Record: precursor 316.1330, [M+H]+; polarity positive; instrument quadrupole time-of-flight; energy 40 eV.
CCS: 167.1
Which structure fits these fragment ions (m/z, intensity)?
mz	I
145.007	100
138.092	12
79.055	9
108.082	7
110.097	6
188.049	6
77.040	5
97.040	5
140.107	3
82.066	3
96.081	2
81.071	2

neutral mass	315.1253
precursor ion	C13H22N3O4S+
fragments	145.007 C4H5N2O2S+; 138.092 C8H12NO+; 110.097 C7H12N+; 108.082 C7H10N+; 79.055 C6H7+
formula	C13H21N3O4S
rdbe	5
groups	methoxy; sulfonamide; morpholine; pyrazole
smiles	COC1CCC2OCCN(S(=O)(=O)c3cnn(C)c3)C2C1
name	6-methoxy-4-[(1-methyl-1H-pyrazol-4-yl)sulfonyl]-octahydro-2H-1,4-benzoxazine
